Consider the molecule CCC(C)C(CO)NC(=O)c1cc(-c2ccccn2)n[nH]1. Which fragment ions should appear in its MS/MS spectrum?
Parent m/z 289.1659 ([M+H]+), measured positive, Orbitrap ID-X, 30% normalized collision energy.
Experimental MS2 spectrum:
55.0543 6 C4H7+
83.0856 7 C6H11+
100.1122 8 C6H14N+
116.0497 7
171.0668 8 C9H7N4+
172.0508 22 C9H6N3O+
189.0775 21 C9H9N4O+
190.0613 100
271.1558 4 C15H19N4O+
289.1664 6 C15H21N4O2+
